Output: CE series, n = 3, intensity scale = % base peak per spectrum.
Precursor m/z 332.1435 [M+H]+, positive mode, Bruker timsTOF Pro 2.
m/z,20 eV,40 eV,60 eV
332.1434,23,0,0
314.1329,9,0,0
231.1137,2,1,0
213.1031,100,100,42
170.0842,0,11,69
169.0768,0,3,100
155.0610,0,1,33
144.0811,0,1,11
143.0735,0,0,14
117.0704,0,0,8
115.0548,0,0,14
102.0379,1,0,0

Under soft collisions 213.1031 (C13H13N2O+) leads; under hard collisions 169.0768 (C11H9N2+) leads.
{"fragments": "213.1031 C13H13N2O+; 170.0842 C11H10N2+; 169.0768 C11H9N2+", "formula": "C17H21N3O2S", "name": "4-[1-(3,5-dimethylphenyl)-5-methyl-1H-pyrazole-3-carbonyl]-1lambda4-thiomorpholin-1-one", "smiles": "Cc1cc(C)cc(-n2nc(C(=O)N3CCS(=O)CC3)cc2C)c1"}
